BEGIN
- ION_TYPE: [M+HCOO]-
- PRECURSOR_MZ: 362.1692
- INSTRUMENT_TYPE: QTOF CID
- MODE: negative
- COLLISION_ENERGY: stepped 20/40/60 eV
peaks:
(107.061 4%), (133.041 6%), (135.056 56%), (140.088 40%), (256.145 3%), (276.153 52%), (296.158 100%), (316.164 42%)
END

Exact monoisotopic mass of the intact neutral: 317.1715. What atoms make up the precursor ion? C16H23F3N3O3-. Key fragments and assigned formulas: 316.164 C15H21F3N3O-, 296.158 C15H20F2N3O-, 256.145 C15H18N3O-, 140.088 C8H11FN-, 135.056 C7H7N2O-, 133.041 C7H5N2O-, 107.061 C6H7N2-. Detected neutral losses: CH2O2 (formic acid from the adduct) to 316.164. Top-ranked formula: C15H22F3N3O. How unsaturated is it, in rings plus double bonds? 5. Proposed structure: Cn1nccc1CCC(=O)NC1CCCCC1CC(F)(F)F. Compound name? 3-(1-methyl-1H-pyrazol-5-yl)-N-[(1S,2S)-2-(2,2,2-trifluoroethyl)cyclohexyl]propanamide.
